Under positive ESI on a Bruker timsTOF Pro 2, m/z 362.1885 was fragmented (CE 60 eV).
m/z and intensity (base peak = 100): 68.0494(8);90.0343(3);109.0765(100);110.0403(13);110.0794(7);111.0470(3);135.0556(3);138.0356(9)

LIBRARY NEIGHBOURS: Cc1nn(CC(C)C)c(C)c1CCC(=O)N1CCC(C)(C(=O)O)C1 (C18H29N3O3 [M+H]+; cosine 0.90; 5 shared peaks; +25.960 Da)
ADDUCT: [M+H]+
NEUTRAL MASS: 361.1802
FORMULA: C19H24FN3O3
GROUPS: ester, amide, methoxy, benzene ring, pyrazole, aryl fluoride
NAME: methyl 3-{2-[3,5-dimethyl-1-(2-methylpropyl)-1H-pyrazol-4-yl]acetamido}-4-fluorobenzoate
SMILES: COC(=O)c1ccc(F)c(NC(=O)Cc2c(C)nn(CC(C)C)c2C)c1
